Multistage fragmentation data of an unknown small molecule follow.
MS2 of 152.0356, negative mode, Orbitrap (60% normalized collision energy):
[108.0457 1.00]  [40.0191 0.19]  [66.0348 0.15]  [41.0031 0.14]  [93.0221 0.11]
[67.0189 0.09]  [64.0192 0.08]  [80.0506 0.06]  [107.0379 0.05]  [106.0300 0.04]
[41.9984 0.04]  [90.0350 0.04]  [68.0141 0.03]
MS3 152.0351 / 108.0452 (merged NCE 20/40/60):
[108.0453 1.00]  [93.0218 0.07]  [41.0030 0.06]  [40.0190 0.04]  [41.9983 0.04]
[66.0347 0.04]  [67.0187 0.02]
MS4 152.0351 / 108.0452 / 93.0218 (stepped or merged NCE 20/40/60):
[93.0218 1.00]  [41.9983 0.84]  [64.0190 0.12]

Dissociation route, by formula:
C7H6NO3-, minus CO2 gives C6H6NO-, minus CH3 gives C5H3NO-
Give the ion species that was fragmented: [M-H]-
Identify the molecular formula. C7H7NO3
Identify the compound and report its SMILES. Cc1cc(C(=O)O)[nH]c(=O)c1
